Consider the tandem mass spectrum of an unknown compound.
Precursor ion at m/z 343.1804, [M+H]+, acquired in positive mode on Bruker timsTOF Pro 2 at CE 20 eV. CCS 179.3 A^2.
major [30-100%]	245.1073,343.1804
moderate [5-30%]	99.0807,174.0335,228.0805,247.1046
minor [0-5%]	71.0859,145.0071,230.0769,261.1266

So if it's [M+H]+, the molecule itself is 343.1804 - 1.0073 = 342.1731 Da.
45 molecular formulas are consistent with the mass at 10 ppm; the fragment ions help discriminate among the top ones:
C15H26N4O3S +1.6 ppm, 95%
C13H31N2O4PS -3.2 ppm, 95%
C10H27ClN8OS +4.1 ppm, 95%
Rather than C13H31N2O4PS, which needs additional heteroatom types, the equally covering C15H26N4O3S is selected (+1.6 ppm, RDBE 5).
Going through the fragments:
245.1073 C9H17N4O2S+, loss of C6H10O
228.0805 C9H14N3O2S+, loss of C6H13NO
99.0807 C6H11O+, loss of C9H16N4O2S
Candidate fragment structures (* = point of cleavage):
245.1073 *NC1CCN(S(=O)(=O)c2cnn(C)c2)CC1
228.0805 *C1CCN(S(=O)(=O)c2cnn(C)c2)CC1
99.0807 *C(=O)CC(C)(C)C
Annotation: Cn1cc(S(=O)(=O)N2CCC(NC(=O)CC(C)(C)C)CC2)cn1, C15H26N4O3S
